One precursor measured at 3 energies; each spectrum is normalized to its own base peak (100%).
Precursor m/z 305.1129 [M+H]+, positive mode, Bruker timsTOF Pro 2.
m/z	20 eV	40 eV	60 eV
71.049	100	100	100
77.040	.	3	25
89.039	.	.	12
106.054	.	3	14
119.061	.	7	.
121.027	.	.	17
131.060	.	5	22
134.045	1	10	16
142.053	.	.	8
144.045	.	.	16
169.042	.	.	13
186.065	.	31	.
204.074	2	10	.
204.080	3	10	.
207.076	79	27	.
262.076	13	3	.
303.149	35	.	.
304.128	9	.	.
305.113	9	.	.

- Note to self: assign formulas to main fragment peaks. 207.076 C10H11N2O3+, 169.042 C10H5N2O+, 131.060 C8H7N2+, 106.054 C6H6N2+, 89.039 C7H5+, 77.040 C6H5+, 71.049 C4H7O+
- what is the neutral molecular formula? C15H16N2O5
- Report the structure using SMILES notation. c1(OCC(=O)OC)ccc(-c2noc(C3CCCO3)n2)cc1
- Name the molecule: methyl 2-{4-[5-(oxolan-2-yl)-1,2,4-oxadiazol-3-yl]phenoxy}acetate
